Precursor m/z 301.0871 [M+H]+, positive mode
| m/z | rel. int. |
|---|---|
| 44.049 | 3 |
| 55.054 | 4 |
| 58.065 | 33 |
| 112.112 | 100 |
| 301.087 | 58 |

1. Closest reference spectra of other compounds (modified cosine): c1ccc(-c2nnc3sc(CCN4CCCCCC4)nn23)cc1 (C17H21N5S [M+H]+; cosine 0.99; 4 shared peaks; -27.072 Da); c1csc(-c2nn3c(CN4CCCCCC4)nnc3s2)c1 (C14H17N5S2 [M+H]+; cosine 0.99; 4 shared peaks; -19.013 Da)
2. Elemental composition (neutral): C14H18Cl2N2O
3. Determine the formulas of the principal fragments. 112.112 C7H14N+, 58.065 C3H8N+, 55.054 C4H7+
4. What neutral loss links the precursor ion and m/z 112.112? C7H5Cl2NO
5. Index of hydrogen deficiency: 6
6. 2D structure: O=C(CN1CCCCCC1)Nc1cc(Cl)cc(Cl)c1
7. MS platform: Orbitrap ID-X
8. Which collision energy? merged NCE 20/30/60
